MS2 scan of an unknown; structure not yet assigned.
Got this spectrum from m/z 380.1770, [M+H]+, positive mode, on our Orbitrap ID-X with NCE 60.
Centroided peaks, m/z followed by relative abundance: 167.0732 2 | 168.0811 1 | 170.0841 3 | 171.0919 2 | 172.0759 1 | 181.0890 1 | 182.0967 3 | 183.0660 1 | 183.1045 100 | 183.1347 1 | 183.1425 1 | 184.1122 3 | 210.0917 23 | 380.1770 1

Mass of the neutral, [M+H]+ basis: 380.1770 - 1.0073 = 379.1697 Da
Against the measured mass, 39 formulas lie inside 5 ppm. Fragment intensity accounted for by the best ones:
C22H22FN3O2 +0.3 ppm, 98%
C17H23ClFN7 +2.6 ppm, 98%
C19H23F2N3O3 -2.7 ppm, 98%
C25H21N3O +3.3 ppm, 98%
C15H19F2N9O +4.4 ppm, 98%
Fragment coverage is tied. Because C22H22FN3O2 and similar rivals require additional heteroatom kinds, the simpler C25H21N3O is chosen (+3.3 ppm; RDBE 17).
Explained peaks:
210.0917 C14H12NO+, loss of C11H10N2
184.1122 C13H14N+, loss of C12H8N2O
183.1045 C13H13N+, loss of C12H9N2O
182.0967 C13H12N+, loss of C12H10N2O
Top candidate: Wnt-C59, C25H21N3O, SMILES Cc1cc(-c2ccc(CC(=O)Nc3ccc(-c4cccnc4)cc3)cc2)ccn1
Chemical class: Organoheterocyclic compounds > Pyridines and derivatives > Phenylpyridines
